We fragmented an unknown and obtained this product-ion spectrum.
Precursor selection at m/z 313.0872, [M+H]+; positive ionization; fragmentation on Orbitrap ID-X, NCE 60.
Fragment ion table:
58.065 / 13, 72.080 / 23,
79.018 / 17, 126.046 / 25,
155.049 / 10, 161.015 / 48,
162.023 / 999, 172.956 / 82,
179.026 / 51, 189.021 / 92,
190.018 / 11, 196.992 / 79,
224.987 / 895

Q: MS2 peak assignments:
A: 224.987 C11H7Cl2O+; 196.992 C10H7Cl2+; 162.023 C10H7Cl+
Q: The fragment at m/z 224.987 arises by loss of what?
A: C4H12N2
Q: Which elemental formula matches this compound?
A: C15H18Cl2N2O
Q: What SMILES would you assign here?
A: CN(C)CCNCc1ccc(-c2cc(Cl)cc(Cl)c2)o1
